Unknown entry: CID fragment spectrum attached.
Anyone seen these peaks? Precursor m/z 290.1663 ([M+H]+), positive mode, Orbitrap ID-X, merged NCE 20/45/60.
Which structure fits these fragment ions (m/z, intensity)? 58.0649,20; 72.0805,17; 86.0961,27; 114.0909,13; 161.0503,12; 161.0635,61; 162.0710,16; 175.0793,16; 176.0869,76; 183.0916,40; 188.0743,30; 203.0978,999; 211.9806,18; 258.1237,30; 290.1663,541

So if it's [M+H]+, the molecule itself is 290.1663 - 1.0073 = 289.1590 Da.
Neutral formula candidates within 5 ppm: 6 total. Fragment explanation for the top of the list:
C16H20FN3O -0.1 ppm, 96%
C18H24ClN -2.4 ppm, 5%
C19H19N3 +3.9 ppm, 7%
C13H21F2N3O2 -4.0 ppm, 6%
C11H20F5N3 +4.4 ppm, 5%
Second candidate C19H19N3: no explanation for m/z 203.0978. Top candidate C16H20FN3O: C12H12FN2+.
The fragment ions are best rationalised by C16H20FN3O (delta -0.1 ppm, RDBE 8).
Main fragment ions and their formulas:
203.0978 C12H12FN2+, loss of C4H9NO
188.0743 C11H9FN2+, loss of C5H12NO
183.0916 C12H11N2+, loss of C4H10FNO
161.0635 C10H8FN+, loss of C6H13N2O
Output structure CC(Nc1cc(C)nc2ccc(F)cc12)C(=O)N(C)CC, formula C16H20FN3O.
